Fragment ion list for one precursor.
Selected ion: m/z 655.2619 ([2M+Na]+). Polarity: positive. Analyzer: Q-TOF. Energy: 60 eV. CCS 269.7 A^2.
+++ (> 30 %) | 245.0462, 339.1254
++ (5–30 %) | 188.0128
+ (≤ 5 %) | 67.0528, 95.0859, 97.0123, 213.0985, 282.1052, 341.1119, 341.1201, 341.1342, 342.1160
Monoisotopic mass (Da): 316.1358
Peak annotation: 339.1254 C16H20N4NaOS+
Suggest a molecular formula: C16H20N4OS
What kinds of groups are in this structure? amide; thiophene
Which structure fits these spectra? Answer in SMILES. CN(C(=O)c1cn(Cc2cccs2)nn1)C(C1CC1)C1CC1
